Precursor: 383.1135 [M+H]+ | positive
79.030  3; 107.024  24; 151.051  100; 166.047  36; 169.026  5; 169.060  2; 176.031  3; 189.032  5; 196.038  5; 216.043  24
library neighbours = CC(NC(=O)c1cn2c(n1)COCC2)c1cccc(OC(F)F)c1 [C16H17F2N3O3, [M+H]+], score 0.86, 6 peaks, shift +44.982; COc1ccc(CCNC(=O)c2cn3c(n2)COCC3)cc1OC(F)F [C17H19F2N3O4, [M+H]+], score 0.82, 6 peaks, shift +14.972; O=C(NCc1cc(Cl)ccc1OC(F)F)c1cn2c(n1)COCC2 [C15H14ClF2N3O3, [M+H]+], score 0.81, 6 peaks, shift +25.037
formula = C17H14F4N4O2
smiles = O=C(NC(c1c[nH]c2cccc(F)c12)C(F)(F)F)c1cn2c(n1)COCC2
name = N-[2,2,2-trifluoro-1-(4-fluoro-1H-indol-3-yl)ethyl]-5H,6H,8H-imidazo[2,1-c][1,4]oxazine-2-carboxamide
instrument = Bruker timsTOF Pro 2
collision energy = 60 eV
ccs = 188.8
